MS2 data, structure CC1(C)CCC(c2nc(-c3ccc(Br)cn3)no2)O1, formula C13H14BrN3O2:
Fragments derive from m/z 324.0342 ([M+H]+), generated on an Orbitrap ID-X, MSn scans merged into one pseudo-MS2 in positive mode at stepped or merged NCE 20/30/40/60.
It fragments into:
|质荷比|相对强度|
|---|---|
|324.034|20|
|197.966|7|
|173.955|8|
|155.944|3|
|99.080|82|
|81.070|100|
|79.054|20|
|76.018|2|
|71.085|2|
|53.038|3|
|43.054|4|
|41.039|3|
